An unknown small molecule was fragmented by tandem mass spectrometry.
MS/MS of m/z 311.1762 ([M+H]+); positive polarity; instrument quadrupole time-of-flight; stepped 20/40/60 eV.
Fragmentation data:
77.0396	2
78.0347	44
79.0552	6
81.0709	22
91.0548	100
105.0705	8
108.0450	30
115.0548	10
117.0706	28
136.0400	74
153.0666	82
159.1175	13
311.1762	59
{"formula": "C19H22N2O2", "smiles": "COc1cccnc1C(=O)NC(C)C1(c2ccccc2)CCC1", "name": "3-methoxy-N-[1-(1-phenylcyclobutyl)ethyl]pyridine-2-carboxamide"}
